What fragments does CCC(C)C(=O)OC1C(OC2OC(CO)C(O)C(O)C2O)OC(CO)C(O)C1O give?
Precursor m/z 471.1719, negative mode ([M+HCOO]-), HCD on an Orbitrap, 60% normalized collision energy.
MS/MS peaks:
44.998/31, 59.013/8, 71.013/7, 85.029/3, 87.008/7, 101.024/4, 101.060/100, 113.024/3
